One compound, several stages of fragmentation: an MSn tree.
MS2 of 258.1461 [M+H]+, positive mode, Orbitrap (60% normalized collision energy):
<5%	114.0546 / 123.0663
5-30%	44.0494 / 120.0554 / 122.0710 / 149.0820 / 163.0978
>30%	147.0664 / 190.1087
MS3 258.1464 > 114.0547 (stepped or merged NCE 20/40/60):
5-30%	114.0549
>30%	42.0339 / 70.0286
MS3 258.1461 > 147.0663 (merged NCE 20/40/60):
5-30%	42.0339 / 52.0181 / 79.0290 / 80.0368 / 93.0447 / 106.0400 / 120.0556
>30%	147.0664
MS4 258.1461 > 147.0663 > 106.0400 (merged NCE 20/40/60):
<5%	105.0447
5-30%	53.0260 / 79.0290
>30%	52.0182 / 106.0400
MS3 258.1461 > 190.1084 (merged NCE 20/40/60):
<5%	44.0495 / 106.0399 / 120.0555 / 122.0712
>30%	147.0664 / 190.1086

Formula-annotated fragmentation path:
C12H16N7+ -(C5H9N3)-> C7H7N4+ -(C2H3N)-> C5H4N3+
C12H16N7+ -(C3H4N2)-> C9H12N5+
{"formula": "C12H15N7", "smiles": "Cc1nc(NCCn2cccn2)c2cnn(C)c2n1"}
